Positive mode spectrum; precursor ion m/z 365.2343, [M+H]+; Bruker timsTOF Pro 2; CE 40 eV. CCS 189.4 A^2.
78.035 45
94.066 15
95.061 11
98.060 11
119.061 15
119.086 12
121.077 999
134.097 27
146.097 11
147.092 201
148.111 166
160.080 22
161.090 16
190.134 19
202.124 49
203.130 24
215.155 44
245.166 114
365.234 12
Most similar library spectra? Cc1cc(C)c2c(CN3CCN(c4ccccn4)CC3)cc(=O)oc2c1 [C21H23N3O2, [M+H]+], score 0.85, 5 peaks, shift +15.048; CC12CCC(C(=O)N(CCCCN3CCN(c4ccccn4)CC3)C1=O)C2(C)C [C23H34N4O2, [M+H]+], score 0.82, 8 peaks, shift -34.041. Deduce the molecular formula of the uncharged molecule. C22H28N4O. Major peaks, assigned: 245.166 C15H21N2O+; 202.124 C13H16NO+; 148.111 C10H14N+; 147.092 C9H11N2+; 121.077 C7H9N2+. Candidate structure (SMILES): Cc1cc(C)c(N2CCC(N3CCN(c4ccccn4)CC3)C2=O)c(C)c1.
